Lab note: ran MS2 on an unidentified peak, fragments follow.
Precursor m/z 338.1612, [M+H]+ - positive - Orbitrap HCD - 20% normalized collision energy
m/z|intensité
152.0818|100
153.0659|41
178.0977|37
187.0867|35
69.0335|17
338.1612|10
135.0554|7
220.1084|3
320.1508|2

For [M+H]+ the neutral molecule weighs 338.1612 - 1.0073 = 337.1539.
For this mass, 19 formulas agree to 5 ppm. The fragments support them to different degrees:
C18H19N5O2 +0.1 ppm, 100%
C9H21FN9O2P -0.2 ppm, 100%
C10H21ClFN9O -0.7 ppm, 82%
C15H20FN5O3 -3.2 ppm, 100%
C16H24N3O3P -4.8 ppm, 100%
Result: C18H19N5O2 (+0.1 ppm, RDBE 12). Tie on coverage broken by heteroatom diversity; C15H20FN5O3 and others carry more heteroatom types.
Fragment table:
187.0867 C11H11N2O+, loss of C7H9N3O
178.0977 C9H12N3O+, loss of C9H8N2O
152.0818 C7H10N3O+, loss of C11H10N2O
135.0554 C7H7N2O+, loss of C11H13N3O
69.0335 C4H5O+, loss of C14H15N5O
It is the C18H19N5O2 compound drawn as c1ccc(-c2noc(CC(C)NC(=O)c3n[nH]c4c3CCC4)n2)cc1.
